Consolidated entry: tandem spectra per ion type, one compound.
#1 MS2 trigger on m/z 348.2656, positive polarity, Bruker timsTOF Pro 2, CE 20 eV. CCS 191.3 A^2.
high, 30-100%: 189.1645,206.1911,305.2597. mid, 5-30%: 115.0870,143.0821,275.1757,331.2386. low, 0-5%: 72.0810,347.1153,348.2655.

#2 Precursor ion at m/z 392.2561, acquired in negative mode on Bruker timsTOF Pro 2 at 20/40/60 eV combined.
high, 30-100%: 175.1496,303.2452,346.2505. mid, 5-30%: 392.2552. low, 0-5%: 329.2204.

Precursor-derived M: 347.2583 from 348.2656 as [M+H]+; 347.2579 from 392.2561 as [M+HCOO]-.
- Formula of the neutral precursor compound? C20H33N3O2
- Assigned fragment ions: from the [M+HCOO]- precursor, 346.2505 C20H32N3O2-, 303.2452 C19H31N2O-, 175.1496 C13H19-
- What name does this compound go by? N-[2-(4-tert-butyl-2,6-dimethylphenyl)ethyl]-2-(carbamoylamino)-3-methylbutanamide
- Output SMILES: C(Cc1c(C)cc(C(C)(C)C)cc1C)NC(=O)C(NC(N)=O)C(C)C
